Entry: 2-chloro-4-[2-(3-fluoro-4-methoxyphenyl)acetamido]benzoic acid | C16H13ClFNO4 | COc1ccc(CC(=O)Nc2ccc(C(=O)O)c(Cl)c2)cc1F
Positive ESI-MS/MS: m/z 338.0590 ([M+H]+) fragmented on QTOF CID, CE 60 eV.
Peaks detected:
above 30% of base peak at m/z 93.057 [C6H7N+]; 139.056 [C8H8FO+].
5-30% at m/z 77.039; 91.055; 92.050 [C6H6N+]; 96.038 [C6H5F+]; 105.034; 109.045 [C7H6F+]; 124.032.
below 5% at m/z 95.029 [C6H4F+]; 154.005 [C7H5ClNO+].
CCS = 182.7
